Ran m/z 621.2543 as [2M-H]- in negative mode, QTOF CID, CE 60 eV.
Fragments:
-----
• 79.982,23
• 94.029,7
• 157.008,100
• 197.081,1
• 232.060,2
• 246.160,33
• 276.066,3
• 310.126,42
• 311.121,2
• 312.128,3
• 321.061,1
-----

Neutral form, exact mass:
311.1304
What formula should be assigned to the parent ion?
C28H41N6O6S2-
Peak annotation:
157.008 C5H5N2O2S-; 79.982 H2NO2S-
What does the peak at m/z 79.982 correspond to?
H2NO2S-
From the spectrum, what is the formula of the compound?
C14H21N3O3S
Total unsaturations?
6
What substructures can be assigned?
amide, sulfonamide, pyridine
What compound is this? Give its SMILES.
CC1(C)C(CNC(=O)c2ccnc(S(N)(=O)=O)c2)C1(C)C
Give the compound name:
2-sulfamoyl-N-[(2,2,3,3-tetramethylcyclopropyl)methyl]pyridine-4-carboxamide
